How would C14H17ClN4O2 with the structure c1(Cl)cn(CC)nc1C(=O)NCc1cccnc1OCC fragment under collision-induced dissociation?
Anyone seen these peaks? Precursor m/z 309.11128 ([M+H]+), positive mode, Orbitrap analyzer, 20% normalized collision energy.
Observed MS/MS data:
{108.04410, 100%} C6H6NO+
{136.07544, 62%} C8H10NO+
{157.01610, 2%} C6H6ClN2O+
{174.04277, 30%} C6H9ClN3O+
{281.08014, 10%} C12H14ClN4O2+
{309.11038, 17%} C14H18ClN4O2+
